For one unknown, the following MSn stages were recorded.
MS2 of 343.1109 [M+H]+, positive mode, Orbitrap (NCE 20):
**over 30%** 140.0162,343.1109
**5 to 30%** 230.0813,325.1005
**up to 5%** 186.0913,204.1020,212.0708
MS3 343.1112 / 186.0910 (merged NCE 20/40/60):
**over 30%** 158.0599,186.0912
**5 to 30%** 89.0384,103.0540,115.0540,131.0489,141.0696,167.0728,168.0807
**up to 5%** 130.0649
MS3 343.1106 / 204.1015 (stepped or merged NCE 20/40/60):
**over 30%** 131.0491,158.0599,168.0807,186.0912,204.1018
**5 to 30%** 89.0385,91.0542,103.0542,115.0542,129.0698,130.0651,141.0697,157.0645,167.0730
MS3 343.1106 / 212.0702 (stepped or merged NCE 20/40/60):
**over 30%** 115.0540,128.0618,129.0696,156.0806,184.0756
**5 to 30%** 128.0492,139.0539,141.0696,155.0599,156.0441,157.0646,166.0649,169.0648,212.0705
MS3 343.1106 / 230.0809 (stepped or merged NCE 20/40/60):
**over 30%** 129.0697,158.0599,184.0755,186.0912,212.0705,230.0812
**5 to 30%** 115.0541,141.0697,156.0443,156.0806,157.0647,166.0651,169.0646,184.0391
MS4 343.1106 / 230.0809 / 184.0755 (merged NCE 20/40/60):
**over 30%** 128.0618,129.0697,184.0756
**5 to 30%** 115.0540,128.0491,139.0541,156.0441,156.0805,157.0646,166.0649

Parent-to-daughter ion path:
C18H19N2O3S+, minus C6H7NO2S gives C12H12NO+
C18H19N2O3S+, minus C6H5NOS gives C12H14NO2+
C18H19N2O3S+, minus C5H9NOS gives C13H10NO2+
C18H19N2O3S+, minus C5H7NS gives C13H12NO3+, minus CH2O2 gives C12H10NO+
formula	C18H18N2O3S
smiles	Cc1nc(C)c(C(=O)N2CCCC3(C2)OC(=O)c2ccccc23)s1
